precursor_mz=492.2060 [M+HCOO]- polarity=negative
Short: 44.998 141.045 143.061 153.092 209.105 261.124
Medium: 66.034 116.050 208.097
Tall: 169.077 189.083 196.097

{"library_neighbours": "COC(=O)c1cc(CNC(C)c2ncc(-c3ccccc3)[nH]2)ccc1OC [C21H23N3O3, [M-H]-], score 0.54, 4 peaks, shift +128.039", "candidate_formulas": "C22H35F2NO2S2 (+0.2 ppm), C22H27F2N5O3 (-0.9 ppm), C23H31FN3O3P (-2.0 ppm), C22H30ClF4N3 (+3.0 ppm), C19H34ClF4N3S (-4.5 ppm); 68 CHNOPSFCl formulas within 5 ppm", "formula": "C22H27F2N5O3", "smiles": "CC(F)(F)c1ccc(Cn2cc(CCNC(=O)C34CCC(C(=O)O)(CC3)CC4)nn2)nc1", "instrument": "Orbitrap ID-X", "collision_energy": "60% (normalized)"}
